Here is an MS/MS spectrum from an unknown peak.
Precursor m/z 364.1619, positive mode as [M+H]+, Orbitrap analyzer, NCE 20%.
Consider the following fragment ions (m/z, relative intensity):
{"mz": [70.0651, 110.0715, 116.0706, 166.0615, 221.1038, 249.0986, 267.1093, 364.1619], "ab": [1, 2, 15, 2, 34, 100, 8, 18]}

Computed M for [M+H]+: 364.1619 - 1.0073 = 363.1546
We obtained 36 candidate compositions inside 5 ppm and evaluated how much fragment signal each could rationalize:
C16H21N5O5 +1.0 ppm, 100%
C14H23F2N5O2S +1.6 ppm, 100%
C10H22N9O4P +3.8 ppm, 100%
Rather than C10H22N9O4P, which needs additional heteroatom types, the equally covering C16H21N5O5 is selected (+1.0 ppm, RDBE 9).
MS2 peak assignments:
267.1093 C11H15N4O4+, loss of C5H7NO
249.0986 C11H13N4O3+, loss of C5H9NO2
221.1038 C10H13N4O2+, loss of C6H9NO3
116.0706 C5H10NO2+, loss of C11H12N4O3
The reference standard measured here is Pglu-his-pro, C16H21N5O5, O=C1CCC(C(=O)NC(Cc2cnc[nH]2)C(=O)N2CCCC2C(=O)O)N1.
What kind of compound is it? Organic Polymers > Polypeptides
